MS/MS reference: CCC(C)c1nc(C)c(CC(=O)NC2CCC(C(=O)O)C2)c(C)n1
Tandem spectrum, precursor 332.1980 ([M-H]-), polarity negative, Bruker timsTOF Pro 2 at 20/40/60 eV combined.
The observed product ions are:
128.0719 999
149.1085 35
154.0512 26
173.0719 69
174.0799 40
177.1402 359
203.1194 559
332.1984 940
